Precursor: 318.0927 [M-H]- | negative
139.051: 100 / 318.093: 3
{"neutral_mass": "319.0991", "formula": "C15H17N3O3S", "smiles": "COc1ccc(Cc2nnc(NC(=O)C3CCCO3)s2)cc1", "instrument": "Orbitrap ID-X", "collision_energy": "45% (normalized)"}
